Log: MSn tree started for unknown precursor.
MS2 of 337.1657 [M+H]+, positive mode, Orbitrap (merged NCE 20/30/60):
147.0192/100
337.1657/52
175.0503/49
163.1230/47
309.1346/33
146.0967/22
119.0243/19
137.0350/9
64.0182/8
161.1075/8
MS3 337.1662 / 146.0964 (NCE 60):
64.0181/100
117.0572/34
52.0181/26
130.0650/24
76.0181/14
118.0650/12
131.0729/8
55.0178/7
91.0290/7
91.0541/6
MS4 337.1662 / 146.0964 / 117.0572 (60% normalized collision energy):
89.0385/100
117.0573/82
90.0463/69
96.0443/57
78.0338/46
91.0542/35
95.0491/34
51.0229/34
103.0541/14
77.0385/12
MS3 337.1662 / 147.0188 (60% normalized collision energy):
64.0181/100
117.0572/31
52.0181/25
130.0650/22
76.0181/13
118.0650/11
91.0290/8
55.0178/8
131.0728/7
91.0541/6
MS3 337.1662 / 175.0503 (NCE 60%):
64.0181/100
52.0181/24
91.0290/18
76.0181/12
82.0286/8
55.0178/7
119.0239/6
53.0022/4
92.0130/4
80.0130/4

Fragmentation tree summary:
C19H21N4O2+, minus C9H9N3O2 gives C10H12N+, minus C2H5 gives C8H7N+
C19H21N4O2+, minus C12H18N2 gives C7H3N2O2+
C19H21N4O2+, minus C10H14N2 gives C9H7N2O2+
1. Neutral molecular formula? C19H20N4O2
2. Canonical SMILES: CCc1noc2ncc(C(=O)N3CCC(c4ccccn4)CC3)cc12
